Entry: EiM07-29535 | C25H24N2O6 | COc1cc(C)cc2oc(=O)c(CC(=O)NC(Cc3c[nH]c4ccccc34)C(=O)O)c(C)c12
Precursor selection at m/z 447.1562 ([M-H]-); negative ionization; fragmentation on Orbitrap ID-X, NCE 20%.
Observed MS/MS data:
[203.0810,0.91] [C11H11N2O2-]; [239.0808,1.00]; [260.0909,0.16] [C14H14NO4-]; [286.1065,0.13] [C16H16NO4-]; [401.1659,0.15]; [403.1642,0.77] [C24H23N2O4-]; [447.1540,0.24] [C25H23N2O6-]
